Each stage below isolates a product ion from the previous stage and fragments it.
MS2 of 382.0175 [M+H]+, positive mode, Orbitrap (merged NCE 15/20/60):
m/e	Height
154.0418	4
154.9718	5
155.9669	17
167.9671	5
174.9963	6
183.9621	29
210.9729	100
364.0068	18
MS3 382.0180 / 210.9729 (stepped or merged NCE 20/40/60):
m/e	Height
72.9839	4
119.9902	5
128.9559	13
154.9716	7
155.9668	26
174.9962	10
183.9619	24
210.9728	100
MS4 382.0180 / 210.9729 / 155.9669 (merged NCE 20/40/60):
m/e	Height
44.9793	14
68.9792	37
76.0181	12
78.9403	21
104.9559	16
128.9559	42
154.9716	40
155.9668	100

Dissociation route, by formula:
C16H14Cl2N3O2S+, minus C8H10ClNO gives C8H4ClN2OS+, minus C2HNO gives C6H3ClNS+
What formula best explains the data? C16H13Cl2N3O2S
Please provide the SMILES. c1(C(=O)NCC(O)c2cccc(Cl)c2)cn[nH]c1-c1ccc(Cl)s1
